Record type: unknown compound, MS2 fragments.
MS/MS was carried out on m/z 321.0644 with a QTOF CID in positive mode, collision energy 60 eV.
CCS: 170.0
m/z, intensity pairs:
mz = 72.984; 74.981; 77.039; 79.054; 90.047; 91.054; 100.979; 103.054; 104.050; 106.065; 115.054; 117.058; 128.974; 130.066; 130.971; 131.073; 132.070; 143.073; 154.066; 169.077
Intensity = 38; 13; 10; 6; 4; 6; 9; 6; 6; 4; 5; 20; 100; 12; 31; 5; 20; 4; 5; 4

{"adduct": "[M+H]+", "formula": "C15H13ClN2O4", "smiles": "Cc1c(NC(=O)c2ccc(Cl)o2)cccc1N1CCOC1=O", "name": "5-chloro-N-[2-methyl-3-(2-oxo-1,3-oxazolidin-3-yl)phenyl]furan-2-carboxamide"}
